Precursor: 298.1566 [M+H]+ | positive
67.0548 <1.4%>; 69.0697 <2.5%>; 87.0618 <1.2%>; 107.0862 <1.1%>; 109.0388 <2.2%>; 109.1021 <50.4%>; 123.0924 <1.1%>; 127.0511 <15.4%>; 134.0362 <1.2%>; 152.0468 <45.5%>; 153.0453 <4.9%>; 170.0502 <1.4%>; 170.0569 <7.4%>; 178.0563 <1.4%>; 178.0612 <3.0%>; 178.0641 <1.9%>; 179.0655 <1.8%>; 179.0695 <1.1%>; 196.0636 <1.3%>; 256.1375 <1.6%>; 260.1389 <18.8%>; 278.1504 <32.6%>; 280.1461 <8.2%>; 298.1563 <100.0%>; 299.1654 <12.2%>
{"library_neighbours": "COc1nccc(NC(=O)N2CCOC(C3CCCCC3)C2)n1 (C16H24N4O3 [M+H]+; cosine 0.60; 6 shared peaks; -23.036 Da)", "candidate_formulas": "C16H24ClNO2 (-0.8 ppm), C14H20FN3O3 (+1.5 ppm), C9H23N5O4S (+7.6 ppm), C14H20F5N (-7.6 ppm); 22 CHNOPSFCl formulas within 10 ppm", "formula": "C14H20FN3O3", "neutral_losses": "FH (hydrogen fluoride) to 278.1504", "rdbe": "6", "smiles": "CC(NC(=O)c1c(C(=O)O)cnn1C)C1CCC(F)CC1", "instrument": "Bruker timsTOF Pro 2", "collision_energy": "20 eV", "ccs": "173.1"}
